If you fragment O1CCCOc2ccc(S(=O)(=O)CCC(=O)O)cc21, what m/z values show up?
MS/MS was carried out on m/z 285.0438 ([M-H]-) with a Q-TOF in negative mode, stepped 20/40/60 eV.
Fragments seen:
{108.0222, 5} [C6H4O2-] {149.0608, 26} [C9H9O2-] {213.0229, 100} [C9H9O4S-]
Collision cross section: 155.0
